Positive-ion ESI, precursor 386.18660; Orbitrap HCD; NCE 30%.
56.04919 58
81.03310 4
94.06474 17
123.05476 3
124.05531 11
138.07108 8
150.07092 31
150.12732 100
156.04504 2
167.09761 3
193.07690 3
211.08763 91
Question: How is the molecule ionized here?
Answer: [M+H]+
Question: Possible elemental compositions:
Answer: C19H26F3N3S (-1.6 ppm), C13H25F6N3O3 (-1.8 ppm), C21H24FN3O3 (-2.2 ppm), C16H27N5O4S (+2.5 ppm), C23H28ClNO2 (-4.0 ppm); 39 CHNOPSFCl formulas within 5 ppm
Question: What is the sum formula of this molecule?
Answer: C21H24FN3O3
Question: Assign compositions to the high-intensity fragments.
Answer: 211.08763 C10H12FN2O2+, 150.12732 C10H16N+, 56.04919 C3H6N+
Question: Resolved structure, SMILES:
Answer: CC(C)(C)c1ccc(NC(=O)NCC2CN(c3ccc(F)cc3)C(=O)O2)cc1
